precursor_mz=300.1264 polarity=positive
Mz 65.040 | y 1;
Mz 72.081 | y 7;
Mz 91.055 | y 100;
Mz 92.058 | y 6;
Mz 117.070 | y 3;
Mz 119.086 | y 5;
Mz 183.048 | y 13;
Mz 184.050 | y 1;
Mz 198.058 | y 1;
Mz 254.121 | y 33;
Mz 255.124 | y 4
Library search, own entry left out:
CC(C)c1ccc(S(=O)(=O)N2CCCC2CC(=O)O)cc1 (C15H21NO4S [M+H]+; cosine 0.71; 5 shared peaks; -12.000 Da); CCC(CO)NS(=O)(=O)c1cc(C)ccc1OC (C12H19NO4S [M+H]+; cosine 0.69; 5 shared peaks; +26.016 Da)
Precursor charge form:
[M+H]+
Candidate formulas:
C14H21NO4S (0.0 ppm), C9H16F3N5O3 (-4.7 ppm), C18H13N5 (+6.8 ppm), C12H18FN5OS (-8.3 ppm); 29 CHNOPSFCl formulas within 10 ppm
Top-ranked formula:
C14H21NO4S
What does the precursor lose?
CH2O2 (formic acid (or H2O + CO)) to 254.121
Enter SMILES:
CCCc1ccccc1S(=O)(=O)NC(C(=O)O)C(C)C
MS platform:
Bruker timsTOF Pro 2
CE:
stepped 20/40/60 eV
CCS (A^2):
175.6
